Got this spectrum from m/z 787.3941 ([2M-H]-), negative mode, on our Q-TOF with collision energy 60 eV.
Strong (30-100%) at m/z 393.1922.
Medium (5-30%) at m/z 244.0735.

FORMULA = C22H26N4O3
FRAGMENTS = 393.1922 C22H25N4O3-; 244.0735 C12H10N3O3-
GROUPS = amide, primary amine, benzene ring, pyrimidine
SMILES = CCn1c(=O)[nH]c2cc(C(=O)NCC(N)c3ccc(C(C)C)cc3)ccc2c1=O
